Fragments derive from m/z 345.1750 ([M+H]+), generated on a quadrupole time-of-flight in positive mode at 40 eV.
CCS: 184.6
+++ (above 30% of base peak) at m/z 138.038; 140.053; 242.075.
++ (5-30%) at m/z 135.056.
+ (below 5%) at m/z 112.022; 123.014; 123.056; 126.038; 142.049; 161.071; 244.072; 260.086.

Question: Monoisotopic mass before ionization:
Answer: 344.1671
Question: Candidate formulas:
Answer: C18H24N4OS (+1.9 ppm), C10H28N6O3S2 (+3.8 ppm), C10H20F4N8O (-5.5 ppm); 49 CHNOPSFCl formulas within 10 ppm
Question: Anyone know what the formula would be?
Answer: C18H24N4OS
Question: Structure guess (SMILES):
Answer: n1c(C)csc1CCCNc1ncccc1C(=O)N1CCCCC1
